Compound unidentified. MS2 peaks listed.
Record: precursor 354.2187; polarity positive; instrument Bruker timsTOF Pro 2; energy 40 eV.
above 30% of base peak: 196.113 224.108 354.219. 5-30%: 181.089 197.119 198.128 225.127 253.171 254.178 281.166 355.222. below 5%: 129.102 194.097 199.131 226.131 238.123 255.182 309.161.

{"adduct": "[M+H]+", "neutral_mass": "353.2103", "precursor_ion": "C21H28N3O2+", "fragments": "224.108 C15H14NO+, 198.128 C14H16N+, 196.113 C14H14N+", "formula": "C21H27N3O2", "rdbe": "10", "groups": "amide, benzene ring, pyridine", "smiles": "CCN(CC(=O)N(C)C)C(=O)c1c2c(nc3ccc(C)cc13)CCCC2"}
